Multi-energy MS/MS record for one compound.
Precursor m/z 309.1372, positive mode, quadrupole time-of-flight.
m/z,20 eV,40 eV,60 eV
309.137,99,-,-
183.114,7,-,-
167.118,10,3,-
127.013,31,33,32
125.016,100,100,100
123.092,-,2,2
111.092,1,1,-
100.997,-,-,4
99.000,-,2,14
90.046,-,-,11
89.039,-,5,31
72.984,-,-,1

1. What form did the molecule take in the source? [M+H]+
2. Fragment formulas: 125.016 C7H6Cl+; 90.046 C7H6+; 89.039 C7H5+
3. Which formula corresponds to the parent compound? C16H21ClN2O2
4. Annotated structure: Cc1nn(CC(O)COCc2ccc(Cl)cc2)c(C)c1C
5. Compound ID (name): 1-[(4-chlorophenyl)methoxy]-3-(3,4,5-trimethyl-1H-pyrazol-1-yl)propan-2-ol
